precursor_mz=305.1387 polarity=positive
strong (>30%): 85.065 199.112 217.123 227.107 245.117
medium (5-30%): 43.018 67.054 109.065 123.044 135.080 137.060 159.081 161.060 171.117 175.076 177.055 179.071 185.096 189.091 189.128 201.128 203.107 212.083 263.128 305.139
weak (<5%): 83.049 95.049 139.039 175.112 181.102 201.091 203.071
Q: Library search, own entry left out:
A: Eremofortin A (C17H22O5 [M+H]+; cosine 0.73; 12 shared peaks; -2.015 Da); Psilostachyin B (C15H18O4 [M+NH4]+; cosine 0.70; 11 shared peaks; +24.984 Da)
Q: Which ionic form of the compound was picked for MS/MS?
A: [M+H]+
Q: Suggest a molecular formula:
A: C17H20O5
Q: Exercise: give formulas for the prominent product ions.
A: 263.128 C15H19O4+; 245.117 C15H17O3+; 227.107 C15H15O2+; 217.123 C14H17O2+; 199.112 C14H15O+; 175.076 C11H11O2+; 159.081 C11H11O+; 85.065 C5H9O+
Q: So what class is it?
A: Organoheterocyclic compounds / Naphthofurans
Q: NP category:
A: Terpenoids / Sesquiterpenoids / Eremophilane sesquiterpenoids
Q: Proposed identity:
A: 1,10-Epoxydecompositin
Q: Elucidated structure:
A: C1(C)CCC2OC23C(=O)c2occ(C)c2C(OC(C)=O)C13C
Q: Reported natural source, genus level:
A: Euryops
Q: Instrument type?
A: Orbitrap ID-X
Q: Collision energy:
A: NCE 20%
